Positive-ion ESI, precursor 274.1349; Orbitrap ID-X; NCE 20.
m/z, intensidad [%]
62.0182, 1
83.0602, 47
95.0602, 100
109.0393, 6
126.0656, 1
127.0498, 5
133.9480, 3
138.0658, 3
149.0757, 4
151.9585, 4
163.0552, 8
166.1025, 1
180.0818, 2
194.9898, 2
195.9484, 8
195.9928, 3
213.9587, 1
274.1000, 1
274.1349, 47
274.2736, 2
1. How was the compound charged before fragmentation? [M+H]+
2. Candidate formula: C15H16FN3O
3. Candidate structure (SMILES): Cc1[nH]ncc1CNC(=O)C1CC1c1ccc(F)cc1
